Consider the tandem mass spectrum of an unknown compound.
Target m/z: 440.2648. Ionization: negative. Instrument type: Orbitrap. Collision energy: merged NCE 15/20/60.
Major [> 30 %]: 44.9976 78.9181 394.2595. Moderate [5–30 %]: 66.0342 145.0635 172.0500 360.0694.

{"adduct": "[M+HCOO]-", "precursor_ion": "C24H34N5O3-", "neutral_losses": "CH2O2 (formic acid from the adduct) to 394.2595", "formula": "C23H33N5O", "rdbe": "10", "smiles": "Cc1nc2cc(NC(=O)C(CC(C)C)n3cccc3)ccc2n1CCCN(C)C"}
